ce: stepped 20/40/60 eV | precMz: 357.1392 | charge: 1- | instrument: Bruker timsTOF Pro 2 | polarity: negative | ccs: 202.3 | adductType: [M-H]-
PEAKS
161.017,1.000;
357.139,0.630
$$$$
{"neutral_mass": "358.1463", "candidate_formulas": "C18H22N4O2S (+0.4 ppm), C9H21F2N8O3P (+6.3 ppm), C20H20F2N2O2 (-7.8 ppm), C18H27FO2S2 (+7.9 ppm); 76 CHNOPSFCl formulas within 10 ppm", "formula": "C18H22N4O2S", "precursor_ion": "C18H21N4O2S-", "fragments": "161.017 C8H5N2S-", "smiles": "CC(C)(C)C1NC(=O)CCC1NC(=O)c1cnc(-c2ccccn2)s1"}
